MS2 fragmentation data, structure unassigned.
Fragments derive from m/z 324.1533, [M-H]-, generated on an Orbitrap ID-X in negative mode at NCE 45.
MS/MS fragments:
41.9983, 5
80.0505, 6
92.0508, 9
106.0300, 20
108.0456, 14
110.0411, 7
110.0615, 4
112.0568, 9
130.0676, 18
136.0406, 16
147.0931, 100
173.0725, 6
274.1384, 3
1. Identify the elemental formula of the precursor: C16H20F2N3O2-
2. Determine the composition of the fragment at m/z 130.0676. C6H9FNO-
3. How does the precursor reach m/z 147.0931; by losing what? C7H9F2NO2
4. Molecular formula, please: C16H21F2N3O2
5. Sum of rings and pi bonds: 7
6. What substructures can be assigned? alcohol; urea; pyridine; piperidine
7. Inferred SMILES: O=C(Nc1cnc2c(c1)CCCC2)N1CCC(F)(F)C(CO)C1
